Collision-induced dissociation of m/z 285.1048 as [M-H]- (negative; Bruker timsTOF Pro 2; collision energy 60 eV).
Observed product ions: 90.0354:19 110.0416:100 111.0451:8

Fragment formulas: 110.0416 C6H5FN-, 90.0354 C6H4N-
The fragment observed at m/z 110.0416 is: C6H5FN-
Which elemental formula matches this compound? C16H15FN2O2
Rings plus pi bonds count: 10
What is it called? N-(4-fluorophenyl)-2-[(4-methylphenyl)formamido]acetamide
What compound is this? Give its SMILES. Cc1ccc(C(=O)NCC(=O)Nc2ccc(F)cc2)cc1
